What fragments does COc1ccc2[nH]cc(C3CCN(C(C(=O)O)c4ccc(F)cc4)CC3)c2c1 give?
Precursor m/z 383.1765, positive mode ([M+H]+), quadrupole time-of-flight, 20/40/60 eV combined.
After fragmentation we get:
strong, >30%: 383.177 [C22H24FN2O3+]. medium, 5-30%: 82.065 [C5H8N+] 84.081 [C5H10N+] 97.045 [C6H6F+] 125.040 [C7H6FO+] 148.076 [C9H10NO+] 149.083 [C9H11NO+] 153.035 [C8H6FO2+] 160.076 [C10H10NO+] 161.083 [C10H11NO+] 174.092 [C11H12NO+] 186.092 [C12H12NO+] 187.100 [C12H13NO+] 230.141 [C14H18N2O+] 231.149 [C14H19N2O+] 236.109 [C13H15FNO2+]. weak, <5%: 109.045 [C7H6F+] 172.076 [C11H10NO+].
CCS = 196.6
